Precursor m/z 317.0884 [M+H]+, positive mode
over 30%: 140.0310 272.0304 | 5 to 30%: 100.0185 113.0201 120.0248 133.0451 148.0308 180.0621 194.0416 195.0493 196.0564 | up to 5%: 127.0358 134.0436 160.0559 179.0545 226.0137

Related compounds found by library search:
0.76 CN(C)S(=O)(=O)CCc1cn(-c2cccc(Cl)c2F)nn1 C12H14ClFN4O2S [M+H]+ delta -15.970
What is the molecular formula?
C12H14F2N4O2S
Structural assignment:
CN(C)S(=O)(=O)CCc1cn(-c2c(F)cccc2F)nn1
Instrument:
Bruker timsTOF Pro 2
Collision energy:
stepped 20/40/60 eV
Collision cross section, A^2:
166.5
